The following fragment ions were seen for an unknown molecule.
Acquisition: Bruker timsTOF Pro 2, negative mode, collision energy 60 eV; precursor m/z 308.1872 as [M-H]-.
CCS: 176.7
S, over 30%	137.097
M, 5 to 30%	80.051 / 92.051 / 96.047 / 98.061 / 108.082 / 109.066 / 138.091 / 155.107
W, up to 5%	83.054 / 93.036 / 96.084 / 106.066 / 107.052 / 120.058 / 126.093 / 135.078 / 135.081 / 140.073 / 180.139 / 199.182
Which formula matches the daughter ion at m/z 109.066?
C7H9O-
Top-ranked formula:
C17H27NO4
Which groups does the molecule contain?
carboxylic acid; amide
Give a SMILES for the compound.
O=C(O)CC1(CC(=O)N2CCOCC3(CC3)C2)CCCCC1
